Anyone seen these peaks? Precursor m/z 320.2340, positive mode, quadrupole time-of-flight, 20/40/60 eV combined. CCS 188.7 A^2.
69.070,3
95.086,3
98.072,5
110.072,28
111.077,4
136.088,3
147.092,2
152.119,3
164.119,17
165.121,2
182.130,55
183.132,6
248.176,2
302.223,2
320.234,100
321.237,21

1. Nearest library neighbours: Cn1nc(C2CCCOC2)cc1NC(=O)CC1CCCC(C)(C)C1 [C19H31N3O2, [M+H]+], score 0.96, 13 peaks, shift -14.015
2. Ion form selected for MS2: [M+H]+
3. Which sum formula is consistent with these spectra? C18H29N3O2
4. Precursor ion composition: C18H30N3O2+
5. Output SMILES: CC1CCCC(CC(=O)Nc2cc(C3CCCOC3)nn2C)C1
